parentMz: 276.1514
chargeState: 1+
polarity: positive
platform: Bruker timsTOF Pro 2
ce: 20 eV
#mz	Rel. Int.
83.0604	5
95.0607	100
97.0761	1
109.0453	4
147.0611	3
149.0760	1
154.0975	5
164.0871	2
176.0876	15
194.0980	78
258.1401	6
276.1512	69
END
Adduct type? [M+H]+. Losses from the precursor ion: H2O (water) to 258.1401. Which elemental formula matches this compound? C15H18FN3O. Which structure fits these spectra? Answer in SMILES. Cn1ccnc1CN1CC(O)CC1c1ccc(F)cc1.
